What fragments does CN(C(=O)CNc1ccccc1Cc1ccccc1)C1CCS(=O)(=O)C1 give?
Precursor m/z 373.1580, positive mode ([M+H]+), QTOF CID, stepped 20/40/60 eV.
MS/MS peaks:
91.055: 24% C7H7+; 118.066: 27% C8H8N+; 179.086: 5% C14H11+; 181.088: 3%; 196.113: 100% C14H14N+; 373.159: 13% C20H25N2O3S+
CCS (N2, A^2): 188.4
